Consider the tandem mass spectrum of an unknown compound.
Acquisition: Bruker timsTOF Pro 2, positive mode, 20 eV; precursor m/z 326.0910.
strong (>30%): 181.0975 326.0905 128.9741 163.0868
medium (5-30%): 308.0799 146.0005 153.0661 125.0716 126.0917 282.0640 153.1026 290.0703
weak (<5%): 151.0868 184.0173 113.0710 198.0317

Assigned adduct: [M+H]+. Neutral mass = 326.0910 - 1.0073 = 325.0837 Da.
Mass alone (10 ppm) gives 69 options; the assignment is C14H16ClN3O4, error +2.4 ppm, RDBE 8.
How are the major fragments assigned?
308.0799 C14H15ClN3O3+, loss of water (H2O)
181.0975 C9H13N2O2+, loss of C5H4ClNO2
163.0868 C9H11N2O+, loss of C5H6ClNO3
146.0005 C5H5ClNO2+, loss of C9H12N2O2
128.9741 C5H2ClO2+, loss of C9H15N3O2
Identified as 2-chloro-N-[(3S,4S)-4-[(1-ethyl-1H-pyrazol-4-yl)oxy]oxolan-3-yl]furan-3-carboxamide (C14H16ClN3O4); SMILES: CCn1cc(OC2COCC2NC(=O)c2ccoc2Cl)cn1
